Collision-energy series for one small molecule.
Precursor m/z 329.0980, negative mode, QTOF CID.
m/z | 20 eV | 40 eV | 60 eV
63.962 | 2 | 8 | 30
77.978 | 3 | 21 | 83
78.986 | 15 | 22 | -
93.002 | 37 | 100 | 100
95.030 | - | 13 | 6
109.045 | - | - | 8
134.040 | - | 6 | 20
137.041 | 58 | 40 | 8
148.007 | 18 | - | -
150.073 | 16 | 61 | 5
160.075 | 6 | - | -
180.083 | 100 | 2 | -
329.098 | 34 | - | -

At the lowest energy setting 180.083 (C10H11FNO-) is the base peak; at the highest, 93.002 (C2H5O2S-) is.
adduct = [M-H]-
fragments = 180.083 C10H11FNO-; 150.073 C9H9FN-; 148.007 C4H6NO3S-; 137.041 C8H6FO-; 134.040 C8H5FN-; 95.030 C6H4F-; 93.002 C2H5O2S-; 78.986 CH3O2S-
formula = C14H19FN2O4S
smiles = CS(=O)(=O)CCNC(=O)N1CCOC(c2cccc(F)c2)C1
name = 2-(3-fluorophenyl)-N-(2-methanesulfonylethyl)morpholine-4-carboxamide
